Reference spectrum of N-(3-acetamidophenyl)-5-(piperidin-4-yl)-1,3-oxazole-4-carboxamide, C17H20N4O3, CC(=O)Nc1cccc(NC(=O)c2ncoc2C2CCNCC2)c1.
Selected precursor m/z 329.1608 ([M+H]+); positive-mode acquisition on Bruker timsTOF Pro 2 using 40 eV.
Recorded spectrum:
79.0552 <0.090> (C6H7+), 96.0086 <0.083> (C4H2NO2+), 106.0657 <0.918> (C7H8N+), 107.0500 <0.130> (C7H7O+), 109.0766 <0.124> (C6H9N2+), 116.0500 <0.141> (C8H6N+)
117.0577 <0.143> (C8H7N+), 122.0605 <0.154> (C7H8NO+), 123.0924 <0.099> (C7H11N2+), 132.0688 <0.111> (C8H8N2+), 133.0764 <0.417> (C8H9N2+), 134.0606 <0.805> (C8H8NO+)
135.0569 <0.124> (C7H7N2O+), 136.0397 <0.138> (C7H6NO2+), 150.0556 <0.249> (C8H8NO2+), 151.0870 <0.280> (C8H11N2O+), 161.0713 <1.000> (C9H9N2O+), 179.0820 <0.878> (C9H11N2O2+)
312.1352 <0.097> (C17H18N3O3+)
